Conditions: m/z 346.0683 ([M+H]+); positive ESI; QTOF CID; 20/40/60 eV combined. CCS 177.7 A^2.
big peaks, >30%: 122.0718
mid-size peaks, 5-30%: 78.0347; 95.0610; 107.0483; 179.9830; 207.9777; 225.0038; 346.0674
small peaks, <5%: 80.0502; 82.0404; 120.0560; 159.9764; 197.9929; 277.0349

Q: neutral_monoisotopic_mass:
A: 345.0604
Q: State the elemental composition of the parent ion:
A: C13H12ClF3N5O+
Q: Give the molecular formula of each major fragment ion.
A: 225.0038 C7H5ClF3N2O+, 207.9777 C7H2ClF3NO+, 179.9830 C6H2ClF3N+
Q: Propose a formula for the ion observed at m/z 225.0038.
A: C7H5ClF3N2O+
Q: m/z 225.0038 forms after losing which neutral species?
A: C6H7N3
Q: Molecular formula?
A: C13H11ClF3N5O
Q: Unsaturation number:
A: 9
Q: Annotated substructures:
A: amide, pyridine, trifluoromethyl, aryl chloride
Q: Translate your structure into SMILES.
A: c1(Cl)cc(C(F)(F)F)cnc1C(=O)NC1(c2nnc[nH]2)CCC1
